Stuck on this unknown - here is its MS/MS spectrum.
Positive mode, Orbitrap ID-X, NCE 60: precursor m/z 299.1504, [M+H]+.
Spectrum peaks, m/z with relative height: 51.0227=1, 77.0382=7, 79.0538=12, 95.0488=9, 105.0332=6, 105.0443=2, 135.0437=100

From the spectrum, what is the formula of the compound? C16H18N4O2. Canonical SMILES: c1cnc(N2CCN(Cc3ccc4c(c3)OCO4)CC2)nc1. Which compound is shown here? piribedil.
